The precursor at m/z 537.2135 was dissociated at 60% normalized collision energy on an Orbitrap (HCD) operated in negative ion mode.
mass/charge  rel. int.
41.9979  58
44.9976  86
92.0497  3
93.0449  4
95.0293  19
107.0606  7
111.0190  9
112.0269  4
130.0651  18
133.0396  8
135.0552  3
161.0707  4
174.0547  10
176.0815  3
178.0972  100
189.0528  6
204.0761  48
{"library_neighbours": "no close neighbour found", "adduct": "[M+HCOO]-", "formula": "C27H29FN4O4", "smiles": "COc1cc2c(cc1OC)C(c1ccc(F)cc1)N(C(=O)NC(C)C(=O)NCc1ccccn1)CC2"}
